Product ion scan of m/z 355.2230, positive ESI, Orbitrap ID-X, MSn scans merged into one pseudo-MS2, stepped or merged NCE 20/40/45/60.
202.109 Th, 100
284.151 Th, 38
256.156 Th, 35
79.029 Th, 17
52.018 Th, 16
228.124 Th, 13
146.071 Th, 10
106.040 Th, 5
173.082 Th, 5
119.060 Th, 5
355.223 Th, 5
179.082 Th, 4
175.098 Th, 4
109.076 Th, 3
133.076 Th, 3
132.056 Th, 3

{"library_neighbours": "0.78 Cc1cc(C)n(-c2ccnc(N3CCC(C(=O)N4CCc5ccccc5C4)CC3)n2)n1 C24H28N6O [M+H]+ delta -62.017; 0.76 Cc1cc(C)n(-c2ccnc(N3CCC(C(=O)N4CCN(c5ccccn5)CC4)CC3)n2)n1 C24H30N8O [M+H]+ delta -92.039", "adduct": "[M+H]+", "candidate_formulas": "C11H30N8O3S (-1.2 ppm), C16H32F2N2O2S (+1.3 ppm), C19H34N2S2 (-1.7 ppm), C19H26N6O (-3.1 ppm), C21H29F3O (-3.7 ppm); 19 CHNOPSFCl formulas within 5 ppm", "formula": "C19H26N6O", "fragments": "284.151 C15H18N5O+; 256.156 C14H18N5+; 228.124 C12H14N5+; 202.109 C10H12N5+; 146.071 C8H8N3+; 106.040 C5H4N3+; 79.029 C4H3N2+; 52.018 C3H2N+", "neutral_losses": "C4H9N (pyrrolidine) to 284.151", "rdbe": "10", "groups": "amide; piperidine; pyrrolidine; pyrazole", "smiles": "c1ncc(-n2nc(C)cc2C)nc1N1CCC(C(=O)N2CCCC2)CC1"}
